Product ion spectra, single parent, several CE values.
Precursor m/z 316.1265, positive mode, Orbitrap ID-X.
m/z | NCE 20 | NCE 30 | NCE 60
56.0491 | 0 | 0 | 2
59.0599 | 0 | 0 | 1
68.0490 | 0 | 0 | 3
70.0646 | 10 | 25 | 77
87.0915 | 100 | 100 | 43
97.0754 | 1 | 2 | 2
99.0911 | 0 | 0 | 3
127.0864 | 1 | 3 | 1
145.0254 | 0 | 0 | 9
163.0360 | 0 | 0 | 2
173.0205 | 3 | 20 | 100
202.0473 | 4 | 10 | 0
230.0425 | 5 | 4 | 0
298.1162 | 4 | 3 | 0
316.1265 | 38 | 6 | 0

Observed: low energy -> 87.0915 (C4H11N2+) base peak; high energy -> 173.0205 (C8H4F3O+) base peak.
Adduct: [M+H]+
Formula: C14H16F3N3O2
Smiles: NC1CCN(C(=O)CNC(=O)c2cccc(C(F)(F)F)c2)C1
